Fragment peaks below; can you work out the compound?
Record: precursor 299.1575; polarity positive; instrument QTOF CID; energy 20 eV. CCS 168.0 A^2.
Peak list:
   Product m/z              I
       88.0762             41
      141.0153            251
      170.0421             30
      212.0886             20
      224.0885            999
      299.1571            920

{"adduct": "[M+H]+", "formula": "C15H20F2N2O2", "groups": "amide, primary amine, benzene ring, piperidine, aryl fluoride", "smiles": "NCCCOC1CCN(C(=O)c2ccc(F)c(F)c2)CC1"}
